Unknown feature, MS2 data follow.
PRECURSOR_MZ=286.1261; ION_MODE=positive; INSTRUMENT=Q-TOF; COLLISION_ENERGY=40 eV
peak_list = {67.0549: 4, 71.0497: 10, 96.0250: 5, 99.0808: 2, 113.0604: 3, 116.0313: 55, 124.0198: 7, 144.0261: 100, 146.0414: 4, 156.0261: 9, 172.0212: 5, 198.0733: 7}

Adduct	[M+H]+
Neutral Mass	285.1176
Fragments	198.0733 C10H10F2NO+, 172.0212 C7H4F2NO2+, 156.0261 C7H4F2NO+, 146.0414 C6H6F2NO+, 144.0261 C6H4F2NO+, 124.0198 C6H3FNO+, 116.0313 C5H4F2N+, 71.0497 C4H7O+
Neutral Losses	C4H8O2 (C4H8O2) to 198.0733
Formula	C14H17F2NO3
Rdbe	6
Smiles	CCOC1CC(CC(=O)Nc2c(O)cc(F)cc2F)C1
